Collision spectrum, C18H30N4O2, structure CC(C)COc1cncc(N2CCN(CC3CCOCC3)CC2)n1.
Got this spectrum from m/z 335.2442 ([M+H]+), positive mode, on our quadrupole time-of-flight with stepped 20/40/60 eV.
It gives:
69.0698 0.04 [C5H9+] / 81.0699 0.06 [C6H9+] / 99.0806 0.26 [C6H11O+] / 138.0667 0.15 [C6H8N3O+] / 142.1232 0.06 [C8H16NO+] / 164.0821 0.05 [C8H10N3O+] / 166.0978 0.04 [C8H12N3O+] / 178.0851 0.03 / 181.1087 0.03 [C8H13N4O+] / 193.1089 0.05 [C9H13N4O+] / 279.1817 0.27 [C14H23N4O2+] / 335.2446 1.00 [C18H31N4O2+]
Collision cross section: 189.3
